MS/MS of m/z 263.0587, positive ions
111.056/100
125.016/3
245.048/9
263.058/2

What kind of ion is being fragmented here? [M+H]+. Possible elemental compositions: C13H11ClN2O2 (+2.0 ppm), C10H12ClFN2O3 (-2.4 ppm), C9H4F2N8 (-4.9 ppm), C11H15FO2S2 (+6.4 ppm); 38 CHNOPSFCl formulas within 10 ppm. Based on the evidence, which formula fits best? C13H11ClN2O2. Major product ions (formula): 245.048 C13H10ClN2O+; 111.056 C5H7N2O+. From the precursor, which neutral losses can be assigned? H2O (water) to 245.048. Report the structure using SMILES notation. O=C(Cc1cccc(Cl)c1)Nc1c[nH]ccc1=O. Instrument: Bruker timsTOF Pro 2. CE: 20 eV. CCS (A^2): 160.8.
